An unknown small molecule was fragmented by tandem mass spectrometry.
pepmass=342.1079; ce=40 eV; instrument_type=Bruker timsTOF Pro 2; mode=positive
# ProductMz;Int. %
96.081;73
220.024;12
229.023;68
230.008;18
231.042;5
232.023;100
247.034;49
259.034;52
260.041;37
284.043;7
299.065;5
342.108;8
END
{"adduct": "[M+H]+", "neutral_mass": "341.0998", "precursor_ion": "C18H17FN3OS+", "fragments": "260.041 C13H9FN2OS+; 259.034 C13H8FN2OS+; 247.034 C12H8FN2OS+; 229.023 C12H6FN2S+; 96.081 C6H10N+", "formula": "C18H16FN3OS", "rdbe": "12", "groups": "tertiary amine; benzene ring; piperidine; pyrrolidine; thiophene; pyrimidine; aryl fluoride", "smiles": "O=c1[nH]c(CN2CC3CC3C2)nc2cc(-c3ccc(F)cc3)sc12"}
